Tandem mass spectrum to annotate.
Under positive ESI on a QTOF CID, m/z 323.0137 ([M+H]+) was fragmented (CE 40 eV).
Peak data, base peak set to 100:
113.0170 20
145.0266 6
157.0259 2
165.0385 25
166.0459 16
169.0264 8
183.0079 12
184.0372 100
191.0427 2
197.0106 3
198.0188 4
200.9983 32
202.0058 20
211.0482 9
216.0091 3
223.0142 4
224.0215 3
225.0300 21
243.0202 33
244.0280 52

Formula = C11H9F3N2O2S2
Smiles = C(c1cnc(NS(C)(=O)=O)s1)c1ccc(F)c(F)c1F
